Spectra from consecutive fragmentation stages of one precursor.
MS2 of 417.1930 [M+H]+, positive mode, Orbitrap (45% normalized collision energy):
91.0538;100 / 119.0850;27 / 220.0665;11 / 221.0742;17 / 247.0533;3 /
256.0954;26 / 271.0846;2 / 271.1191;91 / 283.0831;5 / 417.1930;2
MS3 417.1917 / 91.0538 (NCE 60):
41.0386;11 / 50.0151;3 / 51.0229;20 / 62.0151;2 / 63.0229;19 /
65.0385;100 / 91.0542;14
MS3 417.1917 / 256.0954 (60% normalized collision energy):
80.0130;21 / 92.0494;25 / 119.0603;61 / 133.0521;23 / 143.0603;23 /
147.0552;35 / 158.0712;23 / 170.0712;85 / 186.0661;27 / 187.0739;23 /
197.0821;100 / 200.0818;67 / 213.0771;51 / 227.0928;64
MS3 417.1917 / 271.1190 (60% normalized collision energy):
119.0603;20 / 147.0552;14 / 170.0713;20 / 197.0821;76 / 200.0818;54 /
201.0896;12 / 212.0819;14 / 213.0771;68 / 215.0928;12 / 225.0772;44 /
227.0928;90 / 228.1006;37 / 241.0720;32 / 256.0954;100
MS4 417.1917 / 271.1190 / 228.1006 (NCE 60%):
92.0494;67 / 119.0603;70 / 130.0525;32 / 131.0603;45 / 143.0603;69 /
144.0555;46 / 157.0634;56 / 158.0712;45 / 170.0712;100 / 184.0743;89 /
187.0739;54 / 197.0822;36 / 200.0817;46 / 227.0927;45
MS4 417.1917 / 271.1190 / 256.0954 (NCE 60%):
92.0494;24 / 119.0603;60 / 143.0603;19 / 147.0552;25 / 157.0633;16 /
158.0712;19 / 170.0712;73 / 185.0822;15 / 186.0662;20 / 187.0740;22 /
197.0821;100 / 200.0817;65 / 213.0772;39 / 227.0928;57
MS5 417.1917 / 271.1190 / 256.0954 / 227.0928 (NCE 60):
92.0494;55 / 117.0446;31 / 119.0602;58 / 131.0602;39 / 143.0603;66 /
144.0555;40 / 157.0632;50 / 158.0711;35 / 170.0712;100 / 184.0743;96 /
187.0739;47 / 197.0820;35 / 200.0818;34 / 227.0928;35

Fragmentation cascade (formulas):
C24H25N4O3+, minus C17H18N4O3 gives C7H7+
C24H25N4O3+, minus C11H13O gives C13H12N4O2+
C24H25N4O3+, minus C10H10O gives C14H15N4O2+, minus C2H3O gives C12H12N4O+
C24H25N4O3+, minus C10H10O gives C14H15N4O2+, minus CH3 gives C13H12N4O2+, minus CHO gives C12H11N4O+
Elemental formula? C24H24N4O3
Deduced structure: CCC(C(=O)Nc1cc(-c2cn3nc(OC)ccc3n2)ccc1OC)c1ccccc1
